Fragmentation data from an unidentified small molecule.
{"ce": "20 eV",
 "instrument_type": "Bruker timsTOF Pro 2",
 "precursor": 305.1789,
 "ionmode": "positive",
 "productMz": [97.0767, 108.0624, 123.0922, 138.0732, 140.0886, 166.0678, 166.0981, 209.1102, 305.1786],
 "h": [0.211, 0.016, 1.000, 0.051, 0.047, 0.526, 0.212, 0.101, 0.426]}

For [M+H]+ the neutral molecule weighs 305.1789 - 1.0073 = 304.1716.
Elemental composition C13H22F2N4O2 (+1.8 ppm, RDBE 4), picked from 16 formulas within 10 ppm.
Main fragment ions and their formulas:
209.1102 C8H15F2N2O2+, loss of C5H8N2
166.0678 C6H10F2NO2+, loss of C7H13N3
140.0886 C5H12F2NO+, loss of C8H11N3O
138.0732 C5H10F2NO+, loss of C8H13N3O
123.0922 C7H11N2+, loss of C6H12F2N2O2
97.0767 C5H9N2+, loss of C8H14F2N2O2
Structural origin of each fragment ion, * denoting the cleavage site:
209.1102 *C(C)NC(=O)N(CCOC)CC(F)F
166.0678 *C(=O)N(CCOC)CC(F)F
140.0886 *N(CCOC)CC(F)F
138.0732 *N(CCOC)CC(F)F
Identified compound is 3-(2,2-difluoroethyl)-1-[1-(1,3-dimethyl-1H-pyrazol-4-yl)ethyl]-3-(2-methoxyethyl)urea; C13H22F2N4O2; COCCN(CC(F)F)C(=O)NC(C)c1cn(C)nc1C
